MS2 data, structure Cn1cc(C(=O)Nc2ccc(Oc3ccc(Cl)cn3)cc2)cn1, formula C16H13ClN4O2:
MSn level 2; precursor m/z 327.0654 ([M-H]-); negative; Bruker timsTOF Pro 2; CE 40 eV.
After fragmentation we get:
(65.0143 47) C3HN2-
(81.0460 1000) C4H5N2-
(107.0370 427)
(127.9903 188) C5H3ClNO-
(134.0268 48)
(183.0563 306) C11H7N2O-
(189.0219 38) C10H6ClN2-
(192.0229 40)
(214.0617 172) C11H8N3O2-
(219.0335 251) C11H8ClN2O-
(245.0122 90) C12H6ClN2O2-
CCS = 185.2
